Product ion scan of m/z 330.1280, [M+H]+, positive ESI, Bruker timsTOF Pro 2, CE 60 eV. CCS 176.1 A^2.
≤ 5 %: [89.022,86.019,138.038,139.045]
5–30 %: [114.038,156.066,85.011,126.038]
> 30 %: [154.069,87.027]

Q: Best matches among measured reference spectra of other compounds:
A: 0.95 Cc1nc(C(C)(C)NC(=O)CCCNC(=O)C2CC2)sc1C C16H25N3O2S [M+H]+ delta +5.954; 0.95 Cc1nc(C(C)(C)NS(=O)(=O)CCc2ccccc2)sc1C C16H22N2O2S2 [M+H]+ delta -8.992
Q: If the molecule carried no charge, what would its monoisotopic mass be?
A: 329.1198
Q: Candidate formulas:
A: C11H25Cl2N5S (-0.1 ppm), C17H19N3O2S (+2.8 ppm), C8H18F2N7O3P (+9.2 ppm); 53 CHNOPSFCl formulas within 10 ppm
Q: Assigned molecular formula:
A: C17H19N3O2S
Q: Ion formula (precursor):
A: C17H20N3O2S+
Q: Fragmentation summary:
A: 154.069 C8H12NS+; 114.038 C5H8NS+
Q: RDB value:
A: 10
Q: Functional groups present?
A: amide, benzene ring, thiazole
Q: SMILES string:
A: Cc1nc(C(C)(C)NC(=O)Cc2noc3ccccc23)sc1C
Q: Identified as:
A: 2-(1,2-benzoxazol-3-yl)-N-[2-(4,5-dimethyl-1,3-thiazol-2-yl)propan-2-yl]acetamide
